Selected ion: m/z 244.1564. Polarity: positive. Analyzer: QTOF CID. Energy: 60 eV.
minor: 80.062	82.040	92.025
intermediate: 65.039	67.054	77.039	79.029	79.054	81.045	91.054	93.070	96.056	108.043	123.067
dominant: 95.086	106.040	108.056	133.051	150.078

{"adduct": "[M+H]+", "neutral_mass": "243.1484", "fragments": "150.078 C6H8N5+, 133.051 C6H5N4+, 95.086 C7H11+, 93.070 C7H9+, 91.054 C7H7+, 77.039 C6H5+, 67.054 C5H7+, 65.039 C5H5+", "formula": "C13H17N5", "rdbe": "8", "groups": "aniline nitrogen, imidazole, pyrimidine", "smiles": "Cn1cnc2c(NC3CC4CCC3C4)ncnc21"}
